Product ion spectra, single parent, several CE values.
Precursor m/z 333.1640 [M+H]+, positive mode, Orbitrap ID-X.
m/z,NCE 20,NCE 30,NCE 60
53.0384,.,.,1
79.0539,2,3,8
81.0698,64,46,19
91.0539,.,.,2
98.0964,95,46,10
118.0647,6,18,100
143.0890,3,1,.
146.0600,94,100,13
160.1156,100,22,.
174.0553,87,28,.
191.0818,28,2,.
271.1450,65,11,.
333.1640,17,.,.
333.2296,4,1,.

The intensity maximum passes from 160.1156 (C8H18NS+) at low energy to 118.0647 (C8H8N+) at high energy.
1. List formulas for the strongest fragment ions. 271.1450 C16H19N2O2+; 191.0818 C10H11N2O2+; 174.0553 C10H8NO2+; 160.1156 C8H18NS+; 146.0600 C9H8NO+; 118.0647 C8H8N+; 98.0964 C6H12N+; 81.0698 C6H9+
2. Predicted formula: C18H24N2O2S
3. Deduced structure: CCSC1CCCCN(C(=O)CN2C(=O)Cc3ccccc32)C1
